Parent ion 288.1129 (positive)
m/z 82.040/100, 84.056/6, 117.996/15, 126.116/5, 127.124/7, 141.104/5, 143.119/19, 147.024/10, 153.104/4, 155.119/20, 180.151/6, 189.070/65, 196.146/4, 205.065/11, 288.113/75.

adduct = [M+H]+
neutral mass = 287.1052
formula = C10H17N5O3S
smiles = CC(C)N1CCC(NS(=O)(=O)c2cnnn2C)C1=O
instrument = Bruker timsTOF Pro 2
collision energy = 20 eV
ccs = 163.6
